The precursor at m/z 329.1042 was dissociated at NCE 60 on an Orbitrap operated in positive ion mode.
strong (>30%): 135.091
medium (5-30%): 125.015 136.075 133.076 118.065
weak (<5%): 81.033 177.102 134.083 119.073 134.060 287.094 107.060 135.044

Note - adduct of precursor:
[M+H]+
Formula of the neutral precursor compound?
C18H17ClN2O2
Please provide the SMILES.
CC(=O)N1CCc2ccc(NC(=O)Cc3ccc(Cl)cc3)cc21
